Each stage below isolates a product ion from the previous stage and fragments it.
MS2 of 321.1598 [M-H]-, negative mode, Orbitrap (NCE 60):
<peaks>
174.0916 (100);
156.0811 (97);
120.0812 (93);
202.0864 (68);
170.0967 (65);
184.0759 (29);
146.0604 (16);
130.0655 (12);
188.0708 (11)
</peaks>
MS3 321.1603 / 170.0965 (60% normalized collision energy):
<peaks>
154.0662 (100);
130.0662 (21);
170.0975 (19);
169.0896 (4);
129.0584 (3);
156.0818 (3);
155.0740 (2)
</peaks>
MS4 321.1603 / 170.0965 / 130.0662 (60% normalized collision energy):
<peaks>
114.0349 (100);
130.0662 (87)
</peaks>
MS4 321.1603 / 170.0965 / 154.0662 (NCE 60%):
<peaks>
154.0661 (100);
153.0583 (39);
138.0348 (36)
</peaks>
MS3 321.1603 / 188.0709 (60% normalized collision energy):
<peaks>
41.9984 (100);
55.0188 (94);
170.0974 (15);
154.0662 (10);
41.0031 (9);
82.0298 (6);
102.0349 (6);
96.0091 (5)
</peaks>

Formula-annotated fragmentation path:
C20H21N2O2-, minus C8H9NO2 gives C12H12N-, minus C3H4 gives C9H8N-
C20H21N2O2-, minus C8H9NO2 gives C12H12N-, minus CH4 gives C11H8N-
C20H21N2O2-, minus C9H11N gives C11H10NO2-
{"formula": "C20H22N2O2", "smiles": "Cc1cccc(C)c1NC(=O)C1CC(=O)N(Cc2ccccc2)C1", "name": "1-benzyl-N-(2,6-dimethylphenyl)-5-oxopyrrolidine-3-carboxamide"}
